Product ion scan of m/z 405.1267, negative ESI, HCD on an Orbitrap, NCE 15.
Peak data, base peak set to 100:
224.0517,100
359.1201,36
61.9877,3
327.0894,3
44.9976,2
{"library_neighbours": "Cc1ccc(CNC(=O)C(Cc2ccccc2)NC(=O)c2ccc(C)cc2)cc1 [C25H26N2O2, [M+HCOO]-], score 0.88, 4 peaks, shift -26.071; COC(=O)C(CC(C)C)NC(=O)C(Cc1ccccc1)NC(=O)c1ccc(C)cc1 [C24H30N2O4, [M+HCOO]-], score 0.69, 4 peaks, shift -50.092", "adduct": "[M+HCOO]-", "candidate_formulas": "C19H18F2N2O3 (-0.1 ppm), C10H20F3N6O3P (-0.5 ppm), C14H18F6N2O2 (+3.5 ppm), C12H15F3N8O2 (+4.1 ppm), C14H27ClFO5P (+4.5 ppm); 49 CHNOPSFCl formulas within 5 ppm", "formula": "C19H18F2N2O3", "neutral_losses": "CH2O2 (formic acid from the adduct) to 359.1201", "smiles": "COc1ccc(N2CC(C(=O)NCc3cc(F)cc(F)c3)CC2=O)cc1"}
